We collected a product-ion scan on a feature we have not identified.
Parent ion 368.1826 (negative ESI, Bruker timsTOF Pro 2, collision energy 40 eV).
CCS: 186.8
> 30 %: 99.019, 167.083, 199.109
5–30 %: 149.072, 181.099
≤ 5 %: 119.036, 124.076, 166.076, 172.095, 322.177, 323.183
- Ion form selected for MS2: [M+HCOO]-
- Based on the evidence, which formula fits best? C16H25N3O4
- Groups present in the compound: amide, lactam, methoxy
- Resolved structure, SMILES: CCc1noc(C)c1CNC(=O)CN1CCCCC(OC)C1=O
